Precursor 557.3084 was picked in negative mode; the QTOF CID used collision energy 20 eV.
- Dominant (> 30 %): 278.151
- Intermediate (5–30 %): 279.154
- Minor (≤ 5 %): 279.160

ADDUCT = [2M-H]-
NEUTRAL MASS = 279.1583
FORMULA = C14H21N3O3
FRAGMENTS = 278.151 C14H20N3O3-
